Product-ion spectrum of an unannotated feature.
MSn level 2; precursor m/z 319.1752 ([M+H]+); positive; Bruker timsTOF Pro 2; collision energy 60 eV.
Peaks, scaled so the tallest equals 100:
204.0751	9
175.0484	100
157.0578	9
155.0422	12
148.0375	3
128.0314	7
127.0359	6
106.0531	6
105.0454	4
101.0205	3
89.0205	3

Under [M+H]+, neutral M equals 319.1752 - 1.0073 = 318.1679 Da.
Accurate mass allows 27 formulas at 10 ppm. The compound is C14H21F3N4O (+3.7 ppm, 5 rings plus double bonds).
Top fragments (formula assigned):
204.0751 C8H9F3N3+, loss of C6H13NO
175.0484 C7H6F3N2+, loss of C7H16N2O
Observed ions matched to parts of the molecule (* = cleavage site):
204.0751 *CN1CCc2[nH]nc(C(F)(F)F)c2C1
175.0484 *CCc1[nH]nc(C(F)(F)F)c1C*
Hence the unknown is CC(C)(C)NC(=O)CCN1CCc2[nH]nc(C(F)(F)F)c2C1, corresponding to C14H21F3N4O.
